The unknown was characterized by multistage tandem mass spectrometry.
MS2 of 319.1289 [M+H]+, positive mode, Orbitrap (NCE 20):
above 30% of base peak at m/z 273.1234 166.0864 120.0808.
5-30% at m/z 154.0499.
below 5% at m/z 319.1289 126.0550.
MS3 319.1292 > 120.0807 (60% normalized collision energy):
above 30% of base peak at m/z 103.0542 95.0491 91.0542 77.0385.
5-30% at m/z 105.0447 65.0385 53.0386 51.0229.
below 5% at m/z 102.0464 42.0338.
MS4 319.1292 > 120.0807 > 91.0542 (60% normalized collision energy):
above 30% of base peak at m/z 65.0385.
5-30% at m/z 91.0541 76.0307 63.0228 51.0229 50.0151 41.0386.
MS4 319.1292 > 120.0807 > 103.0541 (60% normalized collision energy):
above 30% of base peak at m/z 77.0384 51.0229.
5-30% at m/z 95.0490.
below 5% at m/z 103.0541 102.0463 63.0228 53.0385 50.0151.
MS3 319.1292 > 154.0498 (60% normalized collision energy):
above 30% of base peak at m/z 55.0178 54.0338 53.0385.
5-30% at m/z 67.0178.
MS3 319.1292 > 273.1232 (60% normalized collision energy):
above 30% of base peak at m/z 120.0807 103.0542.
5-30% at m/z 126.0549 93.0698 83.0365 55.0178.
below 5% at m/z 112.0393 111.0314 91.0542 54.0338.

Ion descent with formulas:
C16H19N2O5+ -(C8H9NO5)-> C8H10N+ -(CH3N)-> C7H7+
C16H19N2O5+ -(C8H9NO5)-> C8H10N+ -(H3N)-> C8H7+
C16H19N2O5+ -(C9H11NO2)-> C7H8NO3+
C16H19N2O5+ -(CH2O2)-> C15H17N2O3+
FORMULA	C16H18N2O5
SMILES	COc1cc(CCC(=O)NC(Cc2ccccc2)C(=O)O)on1
